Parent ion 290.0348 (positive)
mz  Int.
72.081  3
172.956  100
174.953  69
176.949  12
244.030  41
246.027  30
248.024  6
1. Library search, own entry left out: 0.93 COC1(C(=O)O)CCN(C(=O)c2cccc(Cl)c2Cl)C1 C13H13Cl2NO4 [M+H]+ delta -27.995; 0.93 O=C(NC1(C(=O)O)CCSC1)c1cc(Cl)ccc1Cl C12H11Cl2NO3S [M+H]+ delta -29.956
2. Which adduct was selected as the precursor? [M+H]+
3. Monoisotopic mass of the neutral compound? 289.0272
4. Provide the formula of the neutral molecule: C12H13Cl2NO3
5. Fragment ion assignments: 244.030 C11H12Cl2NO+; 172.956 C7H3Cl2O+; 72.081 C4H10N+
6. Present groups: carboxylic acid, amide, benzene ring, aryl chloride
7. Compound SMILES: CC(C)C(NC(=O)c1ccc(Cl)cc1Cl)C(=O)O
8. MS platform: Bruker timsTOF Pro 2
9. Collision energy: 20 eV
10. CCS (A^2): 158.5
